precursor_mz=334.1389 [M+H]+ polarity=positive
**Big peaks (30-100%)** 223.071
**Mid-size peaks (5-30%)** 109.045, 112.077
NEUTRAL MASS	333.1311
FORMULA	C17H20FN3OS
SMILES	Cc1nc(NC(=O)C2CCC(N)C2)sc1Cc1ccccc1F
INSTRUMENT	Bruker timsTOF Pro 2
COLLISION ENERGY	40 eV
CCS	180.5
